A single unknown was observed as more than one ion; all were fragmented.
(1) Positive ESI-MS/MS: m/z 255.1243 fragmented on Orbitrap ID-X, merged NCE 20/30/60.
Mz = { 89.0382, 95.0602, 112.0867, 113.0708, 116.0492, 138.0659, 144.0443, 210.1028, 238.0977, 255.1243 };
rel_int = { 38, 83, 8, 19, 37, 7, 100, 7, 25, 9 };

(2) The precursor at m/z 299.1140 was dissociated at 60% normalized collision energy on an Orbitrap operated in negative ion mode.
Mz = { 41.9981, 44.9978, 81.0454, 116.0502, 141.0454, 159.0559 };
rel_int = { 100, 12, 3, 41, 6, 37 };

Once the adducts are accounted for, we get 254.1170 from 255.1243 as [M+H]+, 254.1158 from 299.1140 as [M+HCOO]-.
{"formula": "C14H14N4O", "fragments": "from the [M+HCOO]- precursor, 159.0559 C9H7N2O-, 141.0454 C9H5N2-, 116.0502 C8H6N-, 81.0454 C4H5N2-, 41.9981 CNO-", "smiles": "c1c(C(=O)NCc2cc(C)[nH]n2)[nH]c2ccccc12"}
